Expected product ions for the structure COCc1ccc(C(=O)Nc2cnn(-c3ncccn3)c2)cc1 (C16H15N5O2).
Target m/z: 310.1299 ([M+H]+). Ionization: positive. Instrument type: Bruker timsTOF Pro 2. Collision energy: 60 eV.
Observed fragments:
Mass,RelativeIntensity,ion
89.0395,100,C7H5+
149.0604,13,C9H9O2+
90.0475,13,C7H6+
79.0287,8,C4H3N2+
108.0567,7,
121.0658,4,C8H9O+
118.0430,4,C8H6O+
80.0374,3,C4H4N2+
